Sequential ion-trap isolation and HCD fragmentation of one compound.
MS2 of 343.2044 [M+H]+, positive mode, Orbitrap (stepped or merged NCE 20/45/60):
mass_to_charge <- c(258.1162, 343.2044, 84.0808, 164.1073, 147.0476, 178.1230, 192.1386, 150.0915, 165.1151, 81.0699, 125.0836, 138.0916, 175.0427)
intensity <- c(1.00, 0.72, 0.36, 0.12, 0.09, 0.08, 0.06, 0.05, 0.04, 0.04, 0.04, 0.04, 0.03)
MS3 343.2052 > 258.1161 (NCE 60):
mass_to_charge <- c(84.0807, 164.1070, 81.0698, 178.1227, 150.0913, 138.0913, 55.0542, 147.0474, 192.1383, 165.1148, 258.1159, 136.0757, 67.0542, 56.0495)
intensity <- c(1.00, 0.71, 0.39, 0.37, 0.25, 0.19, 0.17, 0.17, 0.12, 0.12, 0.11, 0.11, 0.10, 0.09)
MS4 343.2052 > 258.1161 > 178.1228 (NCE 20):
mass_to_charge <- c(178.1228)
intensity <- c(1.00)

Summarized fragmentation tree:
C17H31N2O3S+ -(C5H11N)-> C12H20NO3S+ -(CH4O2S)-> C11H16NO+
Formula	C17H30N2O3S
Smiles	O=C(CC1CCCS(=O)(=O)C1)N1CCCC1CN1CCCCC1
